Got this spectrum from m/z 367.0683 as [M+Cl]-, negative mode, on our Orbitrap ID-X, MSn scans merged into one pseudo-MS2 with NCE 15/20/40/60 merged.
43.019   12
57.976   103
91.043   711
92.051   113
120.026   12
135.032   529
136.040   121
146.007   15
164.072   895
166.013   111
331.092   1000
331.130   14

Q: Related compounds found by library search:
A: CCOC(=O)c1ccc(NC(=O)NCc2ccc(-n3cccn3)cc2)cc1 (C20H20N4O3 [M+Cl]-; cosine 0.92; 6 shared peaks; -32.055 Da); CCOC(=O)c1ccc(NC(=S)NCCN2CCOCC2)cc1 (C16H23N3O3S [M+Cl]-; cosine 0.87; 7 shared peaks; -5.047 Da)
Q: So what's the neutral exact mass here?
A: 332.0995
Q: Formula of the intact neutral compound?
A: C17H17FN2O2S
Q: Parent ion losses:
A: ClH (hydrogen chloride) to 331.092
Q: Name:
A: ethyl 4-({[(4-fluorobenzyl)amino]carbothioyl}amino)benzoate
Q: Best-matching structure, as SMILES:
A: CCOC(=O)c1ccc(NC(=S)NCc2ccc(F)cc2)cc1
